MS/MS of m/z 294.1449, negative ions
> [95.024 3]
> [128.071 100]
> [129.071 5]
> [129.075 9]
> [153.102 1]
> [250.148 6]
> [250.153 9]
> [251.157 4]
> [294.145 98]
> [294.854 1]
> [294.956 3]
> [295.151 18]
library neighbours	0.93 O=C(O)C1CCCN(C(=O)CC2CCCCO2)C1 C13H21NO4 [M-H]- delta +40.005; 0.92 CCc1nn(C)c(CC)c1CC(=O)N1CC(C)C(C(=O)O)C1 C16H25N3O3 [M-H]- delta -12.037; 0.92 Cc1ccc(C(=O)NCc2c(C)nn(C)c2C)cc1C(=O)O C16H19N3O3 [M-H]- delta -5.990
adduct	[M-H]-
formula	C14H21N3O4
fragments	250.153 C13H20N3O2-, 128.071 C6H10NO2-, 95.024 C4H3N2O-
neutral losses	CO2 (carbon dioxide) to 250.153
rdbe	6
groups	carboxylic acid, amide, piperidine
smiles	CC(C)c1noc(CCC(=O)N2CCCC(C(=O)O)C2)n1
name	1-{3-[3-(propan-2-yl)-1,2,4-oxadiazol-5-yl]propanoyl}piperidine-3-carboxylic acid
instrument	Bruker timsTOF Pro 2
collision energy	20 eV
ccs	187.0
